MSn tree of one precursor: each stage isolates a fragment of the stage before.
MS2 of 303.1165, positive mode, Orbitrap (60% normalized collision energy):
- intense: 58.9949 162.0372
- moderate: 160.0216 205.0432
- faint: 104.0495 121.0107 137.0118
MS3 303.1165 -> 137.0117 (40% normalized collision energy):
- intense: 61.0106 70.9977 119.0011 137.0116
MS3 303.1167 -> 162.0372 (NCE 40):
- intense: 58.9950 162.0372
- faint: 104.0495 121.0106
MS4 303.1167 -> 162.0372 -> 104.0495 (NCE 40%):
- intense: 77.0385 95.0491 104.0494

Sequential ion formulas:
C16H19N2O2S+ -(C7H11NO2)-> C9H8NS+ -(C2H2S)-> C7H6N+
ADDUCT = [M+H]+
FORMULA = C16H18N2O2S
SMILES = CC1(NC(=O)c2cnc(-c3ccccc3)s2)CCOCC1
